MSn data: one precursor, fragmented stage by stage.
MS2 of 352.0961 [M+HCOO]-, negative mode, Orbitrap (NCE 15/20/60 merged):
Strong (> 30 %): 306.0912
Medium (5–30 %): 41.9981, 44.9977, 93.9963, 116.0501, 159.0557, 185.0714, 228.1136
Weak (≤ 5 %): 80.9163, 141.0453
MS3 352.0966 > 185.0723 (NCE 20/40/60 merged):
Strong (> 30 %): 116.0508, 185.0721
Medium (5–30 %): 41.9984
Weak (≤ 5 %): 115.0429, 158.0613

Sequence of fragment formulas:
C15H18N3O5S- -(C4H9NO4S)-> C11H9N2O-
From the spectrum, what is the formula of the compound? C14H17N3O3S. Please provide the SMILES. CS(=O)(=O)N1CCN(C(=O)c2cccc3cc[nH]c23)CC1.
